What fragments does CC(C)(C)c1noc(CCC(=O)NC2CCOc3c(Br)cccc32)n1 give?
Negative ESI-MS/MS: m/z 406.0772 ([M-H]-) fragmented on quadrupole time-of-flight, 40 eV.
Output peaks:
less abundant: 78.9186,170.9450,225.9862,251.9645,335.0413,378.0458
abundant: 197.9553
Collision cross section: 196.8
